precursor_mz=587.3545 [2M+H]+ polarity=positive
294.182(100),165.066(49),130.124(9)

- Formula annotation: C15H23N3O3
- What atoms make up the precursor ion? C30H47N6O6+
- MS2 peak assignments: 294.182 C15H24N3O3+, 165.066 C8H9N2O2+, 130.124 C7H16NO+
- Resolved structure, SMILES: CCN(CC1CCCO1)C(=O)Nc1cn(C)c(=O)cc1C
- Which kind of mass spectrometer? Bruker timsTOF Pro 2
- Which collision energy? stepped 20/40/60 eV
- CCS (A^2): 267.4
